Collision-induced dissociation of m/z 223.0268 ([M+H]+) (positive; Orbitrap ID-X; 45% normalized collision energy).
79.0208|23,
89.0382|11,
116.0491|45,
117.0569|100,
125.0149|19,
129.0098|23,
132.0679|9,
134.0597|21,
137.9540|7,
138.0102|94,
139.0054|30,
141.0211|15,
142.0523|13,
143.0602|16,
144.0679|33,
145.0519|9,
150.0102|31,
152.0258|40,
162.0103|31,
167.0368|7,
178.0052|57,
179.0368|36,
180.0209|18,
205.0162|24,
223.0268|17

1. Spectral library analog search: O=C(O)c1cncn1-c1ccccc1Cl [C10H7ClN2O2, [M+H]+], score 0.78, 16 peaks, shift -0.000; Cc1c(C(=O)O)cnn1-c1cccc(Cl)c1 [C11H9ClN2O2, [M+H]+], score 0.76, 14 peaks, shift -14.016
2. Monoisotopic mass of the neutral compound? 222.0196
3. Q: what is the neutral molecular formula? C10H7ClN2O2
4. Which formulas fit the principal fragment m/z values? 205.0162 C10H6ClN2O+, 179.0368 C9H8ClN2+, 162.0103 C9H5ClN+, 144.0679 C9H8N2+, 143.0602 C9H7N2+, 142.0523 C9H6N2+, 125.0149 C7H6Cl+
5. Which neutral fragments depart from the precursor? H2O (water) to 205.0162; CO2 (carbon dioxide) to 179.0368
6. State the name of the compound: 1-(2-chlorophenyl)-1H-pyrazole-4-carboxylic acid
7. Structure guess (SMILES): O=C(O)c1cnn(-c2ccccc2Cl)c1
